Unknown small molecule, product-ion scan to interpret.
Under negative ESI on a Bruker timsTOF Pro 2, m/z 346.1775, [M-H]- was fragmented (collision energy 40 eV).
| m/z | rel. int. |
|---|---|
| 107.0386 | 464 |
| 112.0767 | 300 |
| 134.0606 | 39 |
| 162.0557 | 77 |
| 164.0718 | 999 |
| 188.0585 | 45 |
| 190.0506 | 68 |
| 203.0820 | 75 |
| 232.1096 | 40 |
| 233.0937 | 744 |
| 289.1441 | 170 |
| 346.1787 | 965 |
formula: C18H25N3O4
smiles: C1CCC(=O)N(CCNC(=O)c2cc(NC(=O)CC)ccc2O)CC1
